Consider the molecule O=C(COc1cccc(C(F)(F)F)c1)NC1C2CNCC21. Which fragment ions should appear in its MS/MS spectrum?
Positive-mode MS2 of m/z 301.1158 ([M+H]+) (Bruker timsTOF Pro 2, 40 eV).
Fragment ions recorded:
strong (> 30 %):
175.037	145.027	127.036	147.043
medium (5–30 %):
173.033	82.066
weak (≤ 5 %):
163.037	80.050	110.061
CCS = 179.0
